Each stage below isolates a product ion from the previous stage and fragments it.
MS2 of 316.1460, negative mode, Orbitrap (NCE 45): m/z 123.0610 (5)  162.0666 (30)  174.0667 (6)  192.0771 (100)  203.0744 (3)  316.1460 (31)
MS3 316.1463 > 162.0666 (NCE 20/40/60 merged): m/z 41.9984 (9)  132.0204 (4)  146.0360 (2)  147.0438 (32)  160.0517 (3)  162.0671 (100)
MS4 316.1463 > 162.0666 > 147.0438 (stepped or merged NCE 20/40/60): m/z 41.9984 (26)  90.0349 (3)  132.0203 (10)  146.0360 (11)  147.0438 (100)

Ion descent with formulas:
C17H19FN3O2- -(C9H11FO)-> C8H8N3O- -(CH3)-> C7H5N3O-
How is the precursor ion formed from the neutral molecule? [M-H]-. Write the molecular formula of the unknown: C17H20FN3O2. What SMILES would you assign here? Cc1cc(C(=O)Nc2cc(C3CCOCC3)[nH]n2)cc(C)c1F.
